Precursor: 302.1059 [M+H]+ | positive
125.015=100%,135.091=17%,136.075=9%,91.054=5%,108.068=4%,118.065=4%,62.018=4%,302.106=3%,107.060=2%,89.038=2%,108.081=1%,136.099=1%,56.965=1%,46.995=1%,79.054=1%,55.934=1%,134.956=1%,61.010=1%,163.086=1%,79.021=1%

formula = C16H16ClN3O
diagnostic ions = 125.015 = chlorobenzyl, 91.054 = benzyl/tropylium
smiles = O=C(NCc1ccccc1Cl)c1cc2c(nn1)CCCC2
instrument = Orbitrap ID-X
collision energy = 60% (normalized)
